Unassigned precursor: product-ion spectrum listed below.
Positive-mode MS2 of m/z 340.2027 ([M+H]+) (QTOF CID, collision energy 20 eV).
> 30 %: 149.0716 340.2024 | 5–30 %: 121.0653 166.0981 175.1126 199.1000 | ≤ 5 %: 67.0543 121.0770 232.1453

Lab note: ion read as [M+H]+, so M = 340.2027 - 1.0073 = 339.1954 Da.
Elemental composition C20H25N3O2 (+2.2 ppm, RDBE 10), picked from 29 formulas within 10 ppm.
MS2 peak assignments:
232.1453 C13H18N3O+, loss of C7H8O
199.1000 C13H13NO+, loss of C7H13N2O
175.1126 C12H15O+, loss of C8H11N3O
166.0981 C8H12N3O+, loss of C12H14O
149.0716 C8H9N2O+, loss of C12H17NO
121.0653 C8H9O+, loss of C12H17N3O
Answer: 3-cyclopropyl-N-{[1-(4-methoxyphenyl)cyclobutyl]methyl}-1-methyl-1H-pyrazole-4-carboxamide; C20H25N3O2; COc1ccc(C2(CNC(=O)c3cn(C)nc3C3CC3)CCC2)cc1
